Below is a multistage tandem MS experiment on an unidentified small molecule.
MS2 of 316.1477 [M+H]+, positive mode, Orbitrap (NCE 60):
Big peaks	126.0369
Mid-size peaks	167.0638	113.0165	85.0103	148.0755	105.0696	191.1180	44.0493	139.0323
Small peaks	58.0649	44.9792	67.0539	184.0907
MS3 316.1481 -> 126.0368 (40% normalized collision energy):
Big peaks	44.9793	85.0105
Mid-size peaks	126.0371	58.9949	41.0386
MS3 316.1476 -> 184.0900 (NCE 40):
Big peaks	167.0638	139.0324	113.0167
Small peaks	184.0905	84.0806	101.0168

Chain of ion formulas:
C17H22N3OS+ -(C11H14N2O)-> C6H8NS+
FORMULA	C17H21N3OS
SMILES	Cc1nc(C)c(CN2CC3CC(C2)c2cccc(=O)n2C3)s1
